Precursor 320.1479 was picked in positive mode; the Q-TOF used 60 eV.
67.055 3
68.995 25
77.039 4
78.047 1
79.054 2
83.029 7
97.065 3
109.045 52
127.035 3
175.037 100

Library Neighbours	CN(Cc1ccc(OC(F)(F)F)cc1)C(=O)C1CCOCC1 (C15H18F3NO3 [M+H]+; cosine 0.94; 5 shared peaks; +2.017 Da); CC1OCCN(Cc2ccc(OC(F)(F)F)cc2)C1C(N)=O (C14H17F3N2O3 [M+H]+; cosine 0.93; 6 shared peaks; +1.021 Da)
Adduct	[M+H]+
Formula	C15H20F3NO3
Precursor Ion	C15H21F3NO3+
Fragments	175.037 C8H6F3O+, 77.039 C6H5+, 68.995 CF3+
Smiles	c1(CN(C)C2(CO)CCOCC2)ccc(OC(F)(F)F)cc1
